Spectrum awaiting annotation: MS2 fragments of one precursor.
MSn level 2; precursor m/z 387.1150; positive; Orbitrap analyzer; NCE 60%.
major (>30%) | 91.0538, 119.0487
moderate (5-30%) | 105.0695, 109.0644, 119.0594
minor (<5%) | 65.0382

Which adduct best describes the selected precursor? [M+H]+. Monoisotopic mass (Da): 386.1089. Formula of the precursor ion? C23H19N2O2S+. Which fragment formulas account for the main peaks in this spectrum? 119.0487 C8H7O+, 105.0695 C8H9+, 91.0538 C7H7+. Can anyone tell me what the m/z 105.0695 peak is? C8H9+. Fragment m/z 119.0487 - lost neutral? C15H12N2OS. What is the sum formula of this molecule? C23H18N2O2S. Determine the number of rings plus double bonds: 16. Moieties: ketone, thioether, benzene ring. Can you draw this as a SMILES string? Cc1ccc(C(=O)CSc2nccn(-c3cccc4ccccc34)c2=O)cc1.
